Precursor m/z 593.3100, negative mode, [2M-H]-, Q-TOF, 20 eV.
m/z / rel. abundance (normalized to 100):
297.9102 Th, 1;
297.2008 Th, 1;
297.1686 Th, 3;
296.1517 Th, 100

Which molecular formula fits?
C16H19N5O
Count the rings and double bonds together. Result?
10
